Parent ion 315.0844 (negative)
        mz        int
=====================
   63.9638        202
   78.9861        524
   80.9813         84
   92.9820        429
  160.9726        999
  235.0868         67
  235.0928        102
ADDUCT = [M-H]-
FORMULA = C13H20N2O3S2
SMILES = c1cc(CNC(=O)C2CCCCCN2)sc1S(C)(=O)=O
NAME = N-[(5-methanesulfonylthiophen-2-yl)methyl]azepane-2-carboxamide
INSTRUMENT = Bruker timsTOF Pro 2
COLLISION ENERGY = 40 eV
CCS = 177.5
